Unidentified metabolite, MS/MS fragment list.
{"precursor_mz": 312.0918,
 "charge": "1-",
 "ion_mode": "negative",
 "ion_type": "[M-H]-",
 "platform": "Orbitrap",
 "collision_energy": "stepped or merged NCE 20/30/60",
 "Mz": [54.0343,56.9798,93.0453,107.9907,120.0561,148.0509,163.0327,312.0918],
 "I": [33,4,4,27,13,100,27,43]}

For [M-H]- the neutral molecule weighs 312.0918 + 1.0073 = 313.0991.
Only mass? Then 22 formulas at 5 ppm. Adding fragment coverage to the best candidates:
C13H17FN3O3P -0.3 ppm, 72%
C12H13F2N5O3 +1.4 ppm, 72%
C15H15N5OS -2.1 ppm, 100%
C17H16ClN3O +2.8 ppm, 72%
C16H16N3O2P +3.4 ppm, 72%
Formula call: C15H15N5OS | -2.1 ppm | RDBE 11
Interpretation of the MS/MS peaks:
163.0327 C8H7N2S-, loss of C7H7N3O
148.0509 C7H6N3O-, loss of C8H8N2S
120.0561 C6H6N3-, loss of C9H8N2OS
93.0453 C5H5N2-, loss of C10H9N3OS
Suggested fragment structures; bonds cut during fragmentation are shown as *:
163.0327 *c1cc(-c2cccs2)nn1C
148.0509 *C(=O)NCc1cc(C)ncn1
120.0561 *NCc1cc(C)ncn1
93.0453 *c1cc(C)ncn1
Compound: Cc1cc(CNC(=O)c2cc(-c3cccs3)nn2C)ncn1; Formula: C15H15N5OS
